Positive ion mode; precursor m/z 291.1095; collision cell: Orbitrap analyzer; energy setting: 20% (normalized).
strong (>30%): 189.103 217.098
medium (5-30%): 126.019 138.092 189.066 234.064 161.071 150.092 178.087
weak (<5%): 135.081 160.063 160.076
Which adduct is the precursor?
[M+H]+
What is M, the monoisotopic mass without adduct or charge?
290.1015
State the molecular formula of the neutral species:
C13H14N4O4
Label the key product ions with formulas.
138.092 C8H12NO+
The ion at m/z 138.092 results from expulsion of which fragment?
C5H3N3O3
List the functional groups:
carboxylic acid; amide; benzene ring
Canonical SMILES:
CCOc1ccccc1NC(=O)c1cn(CC(=O)O)nn1
